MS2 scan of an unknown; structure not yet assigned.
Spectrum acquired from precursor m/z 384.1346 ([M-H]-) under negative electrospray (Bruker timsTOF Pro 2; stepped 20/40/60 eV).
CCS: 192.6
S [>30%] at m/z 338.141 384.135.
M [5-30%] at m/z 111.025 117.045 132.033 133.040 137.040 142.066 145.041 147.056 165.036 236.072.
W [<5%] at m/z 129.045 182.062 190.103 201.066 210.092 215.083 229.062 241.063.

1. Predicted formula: C23H19N3O3
2. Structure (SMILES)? O=C1CN(C(=O)C2CC(=O)N(c3cccc4ccccc34)C2)c2ccccc2N1
